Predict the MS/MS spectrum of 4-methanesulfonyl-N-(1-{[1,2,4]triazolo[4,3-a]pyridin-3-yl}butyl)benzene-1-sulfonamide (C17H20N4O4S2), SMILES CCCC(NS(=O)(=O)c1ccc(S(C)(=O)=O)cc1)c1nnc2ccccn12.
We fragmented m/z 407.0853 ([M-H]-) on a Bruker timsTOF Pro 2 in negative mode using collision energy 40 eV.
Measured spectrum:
	118.0410 [100.0] [C6H4N3-]
	154.0092 [15.7]
	171.0121 [14.1]
	182.0408 [25.1]
	197.0642 [48.0] [C10H13O2S-]
	218.9788 [19.3] [C7H7O4S2-]
	224.0747 [17.6]
	288.0366 [41.1] [C11H14NO4S2-]
CCS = 187.1
